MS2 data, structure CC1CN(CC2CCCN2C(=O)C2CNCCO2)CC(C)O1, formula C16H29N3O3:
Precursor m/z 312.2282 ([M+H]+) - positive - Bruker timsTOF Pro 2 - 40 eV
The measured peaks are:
(197.129, 100.0)
(112.076, 58.7)
(84.081, 29.6)
(140.108, 21.8)
(154.087, 19.8)
(86.060, 15.9)
(142.087, 11.0)
(140.071, 3.5)
(82.065, 2.5)
(96.081, 2.4)
